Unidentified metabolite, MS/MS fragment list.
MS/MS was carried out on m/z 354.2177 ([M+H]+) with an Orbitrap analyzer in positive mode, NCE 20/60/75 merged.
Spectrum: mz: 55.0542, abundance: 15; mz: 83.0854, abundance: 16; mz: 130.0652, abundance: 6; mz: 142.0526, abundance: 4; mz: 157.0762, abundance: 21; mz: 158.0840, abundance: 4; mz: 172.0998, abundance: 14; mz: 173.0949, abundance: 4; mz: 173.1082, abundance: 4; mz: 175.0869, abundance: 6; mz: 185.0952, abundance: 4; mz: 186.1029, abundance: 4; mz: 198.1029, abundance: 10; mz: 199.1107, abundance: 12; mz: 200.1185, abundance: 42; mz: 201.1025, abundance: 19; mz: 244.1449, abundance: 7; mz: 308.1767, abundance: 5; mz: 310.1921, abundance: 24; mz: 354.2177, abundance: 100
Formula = C21H27N3O2
Smiles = Cc1cc(N2CCOCC2)nc2ccc(NC(=O)C3CCCCC3)cc12
